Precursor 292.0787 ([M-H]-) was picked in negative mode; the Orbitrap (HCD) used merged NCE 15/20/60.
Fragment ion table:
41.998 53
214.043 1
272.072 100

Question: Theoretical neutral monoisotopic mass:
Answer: 293.0863
Question: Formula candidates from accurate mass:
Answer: C12H18Cl2FN3 (-0.7 ppm), C15H13F2NO3 (-1.3 ppm), C8H13F2N7OS (-3.6 ppm), C8H19ClF2N3O2P (-4.0 ppm); 23 CHNOPSFCl formulas within 5 ppm
Question: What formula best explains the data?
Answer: C15H13F2NO3
Question: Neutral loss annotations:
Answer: FH (hydrogen fluoride) to 272.072
Question: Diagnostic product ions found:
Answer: 41.998 = cyanate
Question: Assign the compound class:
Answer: Benzene and substituted derivatives / Diphenylethers
Question: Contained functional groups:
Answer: amide; phenol; benzene ring; aryl fluoride
Question: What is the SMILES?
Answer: CCc1cc(O)c(Oc2ccc(C(N)=O)cc2F)cc1F
